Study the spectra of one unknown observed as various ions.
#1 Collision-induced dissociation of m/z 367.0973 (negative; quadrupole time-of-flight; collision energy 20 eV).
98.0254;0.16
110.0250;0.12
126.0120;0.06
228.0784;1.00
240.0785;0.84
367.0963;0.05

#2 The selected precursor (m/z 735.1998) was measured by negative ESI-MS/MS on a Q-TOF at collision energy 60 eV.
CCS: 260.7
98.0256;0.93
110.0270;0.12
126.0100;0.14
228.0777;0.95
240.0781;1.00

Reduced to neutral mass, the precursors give 368.1046 from 367.0973 as [M-H]-; 368.1035 from 735.1998 as [2M-H]-.
FORMULA	C19H17ClN4O2
FRAGMENTS	from the [2M-H]- precursor, 240.0781 C13H10N3O2-; 228.0777 C12H10N3O2-; 126.0100 C6H5ClN-; 98.0256 C4H4NO2-
SMILES	O=C(NCc1nc2ccccc2[nH]1)C1CC(=O)N(c2ccc(Cl)cc2)C1
